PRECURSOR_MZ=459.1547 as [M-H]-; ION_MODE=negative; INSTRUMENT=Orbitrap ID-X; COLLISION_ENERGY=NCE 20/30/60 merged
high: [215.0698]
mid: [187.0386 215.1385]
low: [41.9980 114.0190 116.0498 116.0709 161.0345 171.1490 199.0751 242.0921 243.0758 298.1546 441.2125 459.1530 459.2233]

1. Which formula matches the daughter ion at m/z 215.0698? C13H11O3-
2. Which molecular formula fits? C26H24N2O6
3. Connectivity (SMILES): O=C(COc1ccc2c3c(c(=O)oc2c1)CCCC3)NC(Cc1c[nH]c2ccccc12)C(=O)O
